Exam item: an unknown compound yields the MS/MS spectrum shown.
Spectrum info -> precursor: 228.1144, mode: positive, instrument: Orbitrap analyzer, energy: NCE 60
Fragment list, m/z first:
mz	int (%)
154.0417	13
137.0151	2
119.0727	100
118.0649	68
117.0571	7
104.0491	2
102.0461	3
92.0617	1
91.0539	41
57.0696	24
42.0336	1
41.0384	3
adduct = [M+H]+
diagnostic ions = 91.0539 = benzyl/tropylium; 57.0696 = butyl cation
formula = C12H18ClNO
rdbe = 4
class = Benzene and substituted derivatives / Halobenzenes
groups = alcohol, secondary amine, benzene ring, aryl chloride
smiles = CC(C)(C)NCC(O)c1ccccc1Cl
